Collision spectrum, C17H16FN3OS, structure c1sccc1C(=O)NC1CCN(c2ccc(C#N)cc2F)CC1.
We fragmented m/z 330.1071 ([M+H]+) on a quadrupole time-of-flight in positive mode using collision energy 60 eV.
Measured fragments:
strong (>30%): 110.9910 [C5H3OS+]
medium (5-30%): 82.9960 147.0357 [C8H4FN2+] 149.0519 [C8H6FN2+]
weak (<5%): 102.0345
